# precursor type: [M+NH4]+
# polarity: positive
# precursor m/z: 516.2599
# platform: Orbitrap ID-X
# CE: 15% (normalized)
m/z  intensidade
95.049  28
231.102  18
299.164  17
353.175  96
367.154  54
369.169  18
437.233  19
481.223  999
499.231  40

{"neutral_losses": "H3N (ammonia from the adduct) to 499.231", "formula": "C28H34O8", "name": "Dihydrotrichotetronine", "smiles": "CC=CC=CC(O)=C1C(=O)C2(C)C(=O)C(C)(O)C1C(C1(C)OC(=O)C(C)=C1O)C2C(=O)CCC=CC", "reported_from": "Trichoderma citrinoviride"}
